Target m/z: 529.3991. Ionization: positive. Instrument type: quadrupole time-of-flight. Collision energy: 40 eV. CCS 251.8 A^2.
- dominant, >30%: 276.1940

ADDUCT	[2M+Na]+
NEUTRAL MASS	253.2042
FORMULA	C15H27NO2
FRAGMENTS	276.1940 C15H27NNaO2+
